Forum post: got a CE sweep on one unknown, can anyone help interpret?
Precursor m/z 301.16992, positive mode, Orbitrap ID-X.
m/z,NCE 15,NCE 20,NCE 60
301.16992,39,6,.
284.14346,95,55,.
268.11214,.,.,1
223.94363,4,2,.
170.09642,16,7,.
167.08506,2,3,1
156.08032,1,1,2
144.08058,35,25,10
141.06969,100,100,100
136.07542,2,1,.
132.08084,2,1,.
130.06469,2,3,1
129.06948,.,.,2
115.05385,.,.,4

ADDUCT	[M+H]+
FRAGMENTS	284.14346 C21H18N+; 170.09642 C12H12N+; 144.08058 C10H10N+; 141.06969 C11H9+
FORMULA	C21H20N2
SMILES	c1ccc2c(CNCCc3c[nH]c4ccccc34)cccc2c1
